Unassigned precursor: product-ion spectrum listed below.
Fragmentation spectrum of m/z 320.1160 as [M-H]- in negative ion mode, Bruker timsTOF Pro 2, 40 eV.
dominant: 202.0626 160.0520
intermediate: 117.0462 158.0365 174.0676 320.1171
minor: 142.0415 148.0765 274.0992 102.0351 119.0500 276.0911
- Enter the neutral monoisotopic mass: 321.1226
- Report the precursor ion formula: C17H14N5O2-
- What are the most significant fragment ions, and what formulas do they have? 202.0626 C10H8N3O2-, 174.0676 C9H8N3O-, 160.0520 C8H6N3O-, 158.0365 C8H4N3O-, 117.0462 C7H5N2-
- Identify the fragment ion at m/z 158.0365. C8H4N3O-
- Fragment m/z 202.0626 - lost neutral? C7H6N2
- Formula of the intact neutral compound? C17H15N5O2
- What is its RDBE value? 13
- Can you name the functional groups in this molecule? amide, benzene ring, furan, pyrazole
- Exam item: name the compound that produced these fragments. N-[4-methyl-3-(5-methylfuran-2-yl)-1H-pyrazol-5-yl]-1H-indazole-7-carboxamide
- SMILES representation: Cc1ccc(-c2n[nH]c(NC(=O)c3cccc4cn[nH]c34)c2C)o1
